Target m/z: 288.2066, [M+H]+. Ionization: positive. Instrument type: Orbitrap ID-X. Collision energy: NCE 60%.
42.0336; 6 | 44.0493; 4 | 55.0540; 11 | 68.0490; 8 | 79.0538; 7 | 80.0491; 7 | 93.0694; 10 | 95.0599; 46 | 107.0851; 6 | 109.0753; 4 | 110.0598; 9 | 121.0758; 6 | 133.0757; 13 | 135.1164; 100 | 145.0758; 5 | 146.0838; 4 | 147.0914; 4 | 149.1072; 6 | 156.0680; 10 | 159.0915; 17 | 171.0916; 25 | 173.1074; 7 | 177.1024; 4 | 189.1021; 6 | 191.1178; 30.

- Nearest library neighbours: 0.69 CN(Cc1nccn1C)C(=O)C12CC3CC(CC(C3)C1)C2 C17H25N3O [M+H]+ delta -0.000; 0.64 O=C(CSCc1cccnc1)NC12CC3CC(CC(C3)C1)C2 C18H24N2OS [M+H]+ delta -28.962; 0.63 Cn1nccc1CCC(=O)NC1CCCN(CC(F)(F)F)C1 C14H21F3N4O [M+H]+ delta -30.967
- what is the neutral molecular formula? C17H25N3O
- Putative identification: (4R,6S)-8-(cyclopentylmethyl)-2,8,14-triazatricyclo[8.4.0.0,2,6]tetradeca-1(14),10,12-trien-4-ol
- Connectivity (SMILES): OC1CC2CN(CC3CCCC3)Cc3cccnc3N2C1
